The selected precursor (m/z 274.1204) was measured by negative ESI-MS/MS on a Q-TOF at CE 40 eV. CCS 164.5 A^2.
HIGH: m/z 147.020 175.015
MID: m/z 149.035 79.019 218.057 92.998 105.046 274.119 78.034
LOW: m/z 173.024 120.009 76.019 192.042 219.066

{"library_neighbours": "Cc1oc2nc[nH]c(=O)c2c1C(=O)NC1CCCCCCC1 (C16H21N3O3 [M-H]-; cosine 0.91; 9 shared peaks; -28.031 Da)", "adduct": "[M-H]-", "candidate_formulas": "C14H17N3O3 (+2.5 ppm), C12H22NO4P (-3.5 ppm), C14H17F4N (-7.4 ppm), C11H21N3O3S (-9.8 ppm); 17 CHNOPSFCl formulas within 10 ppm", "formula": "C14H17N3O3", "fragments": "218.057 C10H8N3O3-; 175.015 C8H3N2O3-; 149.035 C7H5N2O2-; 147.020 C7H3N2O2-; 120.009 C6H2NO2-; 105.046 C6H5N2-; 79.019 C5H3O-; 78.034 C5H4N-", "smiles": "C(=O)(NC(C)CC1CC1)c1c(C)oc2nc[nH]c(=O)c12"}
